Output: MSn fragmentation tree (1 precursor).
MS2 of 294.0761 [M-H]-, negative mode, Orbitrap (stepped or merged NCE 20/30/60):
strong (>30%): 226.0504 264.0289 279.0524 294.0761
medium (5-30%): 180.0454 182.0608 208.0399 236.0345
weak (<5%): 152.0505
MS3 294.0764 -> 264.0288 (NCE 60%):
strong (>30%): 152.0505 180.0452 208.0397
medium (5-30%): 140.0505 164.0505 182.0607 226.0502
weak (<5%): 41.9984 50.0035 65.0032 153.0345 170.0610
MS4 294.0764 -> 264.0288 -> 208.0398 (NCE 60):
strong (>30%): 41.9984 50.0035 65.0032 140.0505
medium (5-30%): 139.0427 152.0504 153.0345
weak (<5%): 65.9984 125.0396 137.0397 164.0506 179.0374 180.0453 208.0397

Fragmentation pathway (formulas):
C17H12NO4- -(C2H6)-> C15H6NO4- -(C2O2)-> C13H6NO2-
Elemental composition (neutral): C17H13NO4
Class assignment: Aristolactams
Output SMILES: C1(=O)Nc2cc3ccccc3c3c(O)c(OC)c(OC)c1c23
Compound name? Piperolactam D
Source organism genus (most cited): Piper
